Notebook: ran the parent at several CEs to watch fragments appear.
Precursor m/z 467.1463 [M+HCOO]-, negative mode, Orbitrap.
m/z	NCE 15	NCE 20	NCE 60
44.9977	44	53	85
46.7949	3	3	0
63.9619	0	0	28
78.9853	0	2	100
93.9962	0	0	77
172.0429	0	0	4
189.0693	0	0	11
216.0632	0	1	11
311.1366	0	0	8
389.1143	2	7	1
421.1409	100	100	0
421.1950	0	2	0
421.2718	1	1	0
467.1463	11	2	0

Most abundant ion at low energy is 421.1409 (C18H24F3N2O4S-); at high energy it is 78.9853 (CH3O2S-).
Q: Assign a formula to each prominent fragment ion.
421.1409 C18H24F3N2O4S-, 216.0632 C13H8F2N-, 93.9962 CH4NO2S-, 78.9853 CH3O2S-, 63.9619 O2S-
Neutral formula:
C18H25F3N2O4S
Output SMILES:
COC1(CNC(=O)CCc2ccc(C(F)(F)F)cc2)CCN(S(C)(=O)=O)CC1
